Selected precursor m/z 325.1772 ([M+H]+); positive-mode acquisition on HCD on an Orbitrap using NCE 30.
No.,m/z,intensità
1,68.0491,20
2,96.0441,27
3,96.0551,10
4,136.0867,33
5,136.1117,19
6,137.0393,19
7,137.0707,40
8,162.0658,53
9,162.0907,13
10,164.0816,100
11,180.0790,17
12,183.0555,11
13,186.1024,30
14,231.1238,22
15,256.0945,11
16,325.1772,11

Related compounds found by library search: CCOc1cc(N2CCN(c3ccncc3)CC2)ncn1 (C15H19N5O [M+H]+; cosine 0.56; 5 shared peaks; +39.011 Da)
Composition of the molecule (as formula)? C17H20N6O
Fragment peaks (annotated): 231.1238 C12H15N4O+, 162.0658 C8H8N3O+, 96.0441 C5H6NO+
Resolved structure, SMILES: C1=CC2CC1C1CN(C(=O)c3nnn(-c4cnn(C)c4)c3C)CC21
